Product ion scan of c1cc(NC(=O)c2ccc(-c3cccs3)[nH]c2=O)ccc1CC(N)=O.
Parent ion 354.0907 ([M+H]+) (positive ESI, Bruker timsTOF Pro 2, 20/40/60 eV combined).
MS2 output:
- mz: 104.050, int: 4 <C7H6N+>
- mz: 120.008, int: 4 <C6H2NO2+>
- mz: 121.011, int: 16
- mz: 133.011, int: 4
- mz: 148.022, int: 7 <C8H6NS+>
- mz: 176.017, int: 3 <C9H6NOS+>
- mz: 204.012, int: 100 <C10H6NO2S+>
- mz: 206.010, int: 7
- mz: 291.058, int: 2 <C17H11N2OS+>
- mz: 336.080, int: 4 <C18H14N3O2S+>
- mz: 354.091, int: 3 <C18H16N3O3S+>
Ion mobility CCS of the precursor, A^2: 181.1
